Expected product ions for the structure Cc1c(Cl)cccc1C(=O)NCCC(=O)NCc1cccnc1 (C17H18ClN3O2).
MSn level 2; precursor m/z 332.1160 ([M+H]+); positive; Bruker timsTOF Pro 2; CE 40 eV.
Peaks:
W, ≤ 5 %: 89.0384 [C7H5+]; 91.0553 [C7H7+]; 92.0505 [C6H6N+]; 109.0767 [C6H9N2+]
M, 5–30 %: 163.0868 [C9H11N2O+]
S, > 30 %: 125.0162 [C7H6Cl+]; 153.0111 [C8H6ClO+]
